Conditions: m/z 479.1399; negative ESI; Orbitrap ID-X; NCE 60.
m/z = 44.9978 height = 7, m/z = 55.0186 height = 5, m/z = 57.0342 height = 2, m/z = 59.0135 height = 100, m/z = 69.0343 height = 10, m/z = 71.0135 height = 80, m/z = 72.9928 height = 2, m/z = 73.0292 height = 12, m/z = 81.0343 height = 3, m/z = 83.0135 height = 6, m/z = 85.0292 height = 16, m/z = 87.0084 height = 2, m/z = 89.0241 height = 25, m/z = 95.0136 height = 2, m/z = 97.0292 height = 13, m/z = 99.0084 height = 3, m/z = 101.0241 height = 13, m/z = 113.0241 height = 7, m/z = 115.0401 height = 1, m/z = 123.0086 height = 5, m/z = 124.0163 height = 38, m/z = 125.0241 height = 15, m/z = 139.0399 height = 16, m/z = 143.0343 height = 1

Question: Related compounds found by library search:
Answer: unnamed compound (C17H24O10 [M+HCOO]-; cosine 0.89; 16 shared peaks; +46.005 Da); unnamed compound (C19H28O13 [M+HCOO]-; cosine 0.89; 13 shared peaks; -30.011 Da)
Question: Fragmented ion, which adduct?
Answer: [M+HCOO]-
Question: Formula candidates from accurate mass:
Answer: C16H27F4N2O3PS (+0.2 ppm), C23H22N4O3S (+1.0 ppm), C19H27FO8S (+1.5 ppm), C18H26O12 (-1.7 ppm), C11H22F3N8O5P (+3.2 ppm); 117 CHNOPSFCl formulas within 5 ppm
Question: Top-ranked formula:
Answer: C18H26O12
Question: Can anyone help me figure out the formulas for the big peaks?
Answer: 124.0163 C6H4O3-; 89.0241 C3H5O3-; 85.0292 C4H5O2-; 71.0135 C3H3O2-; 59.0135 C2H3O2-
Question: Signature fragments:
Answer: 59.0135 = acetate or sugar cross-ring ion
Question: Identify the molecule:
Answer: 2-(4-Hydroxy-3-methoxyphenoxy)-6-[(3,4,5-trihydroxyoxan-2-yl)oxymethyl]oxane-3,4,5-triol
Question: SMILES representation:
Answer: COc1cc(OC2OC(COC3OCC(O)C(O)C3O)C(O)C(O)C2O)ccc1O
